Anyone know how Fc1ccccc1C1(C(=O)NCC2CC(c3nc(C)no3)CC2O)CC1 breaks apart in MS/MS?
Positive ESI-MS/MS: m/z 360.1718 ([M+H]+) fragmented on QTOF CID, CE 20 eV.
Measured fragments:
strong (>30%): 360.1729 342.1617 163.0564 135.0616
medium (5-30%): 192.0827 180.1134 180.0828 163.0880
